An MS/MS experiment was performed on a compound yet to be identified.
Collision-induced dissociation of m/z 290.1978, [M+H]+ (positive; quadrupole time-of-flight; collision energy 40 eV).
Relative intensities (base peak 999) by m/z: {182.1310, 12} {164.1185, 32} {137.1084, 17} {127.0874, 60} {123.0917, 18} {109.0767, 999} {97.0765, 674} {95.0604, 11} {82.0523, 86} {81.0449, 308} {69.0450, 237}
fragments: 109.0767 C6H9N2+, 97.0765 C5H9N2+, 82.0523 C4H6N2+, 81.0449 C4H5N2+, 69.0450 C3H5N2+
formula: C15H23N5O
groups: secondary amine; imidazole; pyrazole
smiles: CCn1cncc1CNC1CCOC1c1ccnn1CC
